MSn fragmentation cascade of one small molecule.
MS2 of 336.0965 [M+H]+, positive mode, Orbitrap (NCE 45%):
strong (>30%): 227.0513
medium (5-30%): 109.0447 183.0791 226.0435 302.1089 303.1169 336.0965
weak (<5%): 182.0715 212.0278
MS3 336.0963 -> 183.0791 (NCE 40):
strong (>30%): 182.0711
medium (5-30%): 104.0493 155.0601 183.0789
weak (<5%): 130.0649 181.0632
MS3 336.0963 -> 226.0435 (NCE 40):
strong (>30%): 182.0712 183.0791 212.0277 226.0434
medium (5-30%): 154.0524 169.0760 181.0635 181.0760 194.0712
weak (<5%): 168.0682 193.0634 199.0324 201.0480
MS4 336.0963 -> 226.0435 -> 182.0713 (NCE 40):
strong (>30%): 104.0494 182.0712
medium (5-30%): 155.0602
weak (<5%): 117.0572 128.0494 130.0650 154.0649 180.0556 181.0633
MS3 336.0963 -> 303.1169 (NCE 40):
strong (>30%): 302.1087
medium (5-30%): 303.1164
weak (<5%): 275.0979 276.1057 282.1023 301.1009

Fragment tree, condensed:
C19H15FN3S+ -(C7H7F)-> C12H8N3S+ -(CS)-> C11H8N3+
C19H15FN3S+ -(HS)-> C19H14FN3+
Provide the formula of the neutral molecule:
C19H14FN3S
Translate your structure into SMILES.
c1(CSc2nc(C)cc(-c3cccnc3)c2C#N)cccc(F)c1
